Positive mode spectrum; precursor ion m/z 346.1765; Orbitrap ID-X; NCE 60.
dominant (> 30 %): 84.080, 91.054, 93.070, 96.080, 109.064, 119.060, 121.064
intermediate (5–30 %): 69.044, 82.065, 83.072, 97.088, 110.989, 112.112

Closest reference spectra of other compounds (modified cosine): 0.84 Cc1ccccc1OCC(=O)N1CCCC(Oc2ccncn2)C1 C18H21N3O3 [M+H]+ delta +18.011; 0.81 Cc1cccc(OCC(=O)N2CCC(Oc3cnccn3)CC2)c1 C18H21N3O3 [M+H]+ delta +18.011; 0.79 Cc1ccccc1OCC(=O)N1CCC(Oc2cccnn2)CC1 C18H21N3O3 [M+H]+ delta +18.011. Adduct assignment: [M+H]+. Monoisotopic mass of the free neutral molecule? 345.1689. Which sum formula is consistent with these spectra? C18H23N3O4. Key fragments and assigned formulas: 121.064 C8H9O+; 119.060 C7H7N2+; 112.112 C7H14N+; 109.064 C7H9O+; 96.080 C6H10N+; 93.070 C7H9+; 91.054 C7H7+; 84.080 C5H10N+. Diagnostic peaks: 84.080 = tetrahydropyridinium (piperidine type). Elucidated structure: O(CC(=O)N1CCCC(OCc2nc(C)no2)C1)c1cccc(C)c1. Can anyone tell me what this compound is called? 1-{3-[(3-METHYL-1,2,4-OXADIAZOL-5-YL)METHOXY]PIPERIDIN-1-YL}-2-(3-METHYLPHENOXY)ETHAN-1-ONE.
